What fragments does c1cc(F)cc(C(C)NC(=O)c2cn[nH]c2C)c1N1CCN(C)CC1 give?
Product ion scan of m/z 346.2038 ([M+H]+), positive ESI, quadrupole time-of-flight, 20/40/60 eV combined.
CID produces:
70.067 (4), 109.041 (43), 135.049 (4), 136.056 (8), 148.056 (9), 149.063 (9), 150.072 (10), 152.083 (8), 162.072 (15), 163.079 (10), 164.087 (4), 178.103 (35), 192.106 (4), 195.130 (20), 206.122 (16), 221.145 (100), 346.204 (98)
